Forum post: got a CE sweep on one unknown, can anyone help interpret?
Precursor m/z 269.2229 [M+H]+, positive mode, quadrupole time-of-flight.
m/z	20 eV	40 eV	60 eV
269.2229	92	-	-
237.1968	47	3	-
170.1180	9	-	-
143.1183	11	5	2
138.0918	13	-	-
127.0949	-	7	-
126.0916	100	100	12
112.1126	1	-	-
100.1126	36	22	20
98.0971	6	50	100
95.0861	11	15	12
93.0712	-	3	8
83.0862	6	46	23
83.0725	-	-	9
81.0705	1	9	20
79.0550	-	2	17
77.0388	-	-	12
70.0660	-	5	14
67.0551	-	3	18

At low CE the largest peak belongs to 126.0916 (C7H12NO+); by high CE, 98.0971 (C6H12N+) is largest.
FRAGMENTS	237.1968 C14H25N2O+, 143.1183 C7H15N2O+, 138.0918 C8H12NO+, 126.0916 C7H12NO+, 100.1126 C6H14N+, 98.0971 C6H12N+, 95.0861 C7H11+, 83.0862 C6H11+
FORMULA	C15H28N2O2
SMILES	COCCC1(CNC(=O)N2CCCCCC2)CCC1
